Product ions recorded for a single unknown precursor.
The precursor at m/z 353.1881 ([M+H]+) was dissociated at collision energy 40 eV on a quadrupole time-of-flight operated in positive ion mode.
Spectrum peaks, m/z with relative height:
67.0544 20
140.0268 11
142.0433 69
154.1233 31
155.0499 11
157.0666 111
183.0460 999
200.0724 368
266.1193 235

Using [M+H]+, the arithmetic 353.1881 - 1.0073 gives 352.1808 Da for M.
Formula: C18H25FN2O4, +2.8 ppm, RDBE 7 (one of 48 candidates at 10 ppm).
Here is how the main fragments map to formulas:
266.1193 C14H17FNO3+, loss of C4H9NO
200.0724 C9H11FNO3+, loss of C9H15NO
183.0460 C9H8FO3+, loss of C9H18N2O
157.0666 C8H10FO2+, loss of C10H16N2O2
154.1233 C9H16NO+, loss of C9H10FNO3
142.0433 C7H7FO2+, loss of C11H19N2O2
Annotation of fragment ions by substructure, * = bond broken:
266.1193 *C1CCCC1NC(=O)c1cc(OC)c(OC)cc1F
200.0724 *NC(=O)c1cc(OC)c(OC)cc1F
183.0460 *C(=O)c1cc(OC)c(OC)cc1F
157.0666 *c1cc(OC)c(OC)cc1F
We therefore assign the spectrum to N(C(=O)c1cc(OC)c(OC)cc1F)C1CCCC1N1CCC(O)C1, a compound of formula C18H25FN2O4.
